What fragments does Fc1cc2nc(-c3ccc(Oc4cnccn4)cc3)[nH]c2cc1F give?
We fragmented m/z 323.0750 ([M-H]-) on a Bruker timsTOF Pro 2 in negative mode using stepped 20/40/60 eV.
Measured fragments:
Product m/z	Abundance [%]	assignment
177.0269	3
215.0425	2	C12H5F2N2-
216.0507	31	C12H6F2N2-
228.0496	2	C13H6F2N2-
244.0465	45	C13H6F2N2O-
254.0535	17
267.0617	4
268.0684	6
295.0799	14	C16H9F2N4-
323.0761	100	C17H9F2N4O-
